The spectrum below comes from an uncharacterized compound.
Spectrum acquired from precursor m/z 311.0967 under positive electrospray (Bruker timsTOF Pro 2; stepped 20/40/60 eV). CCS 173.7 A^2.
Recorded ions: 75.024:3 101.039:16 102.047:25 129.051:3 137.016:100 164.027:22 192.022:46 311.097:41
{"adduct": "[M+H]+", "formula": "C15H16ClFN2O2", "groups": "alcohol; tertiary amine; benzene ring; pyrrolidine; aryl chloride", "smiles": "OCC1CC(F)CN1Cc1coc(-c2cccc(Cl)c2)n1"}
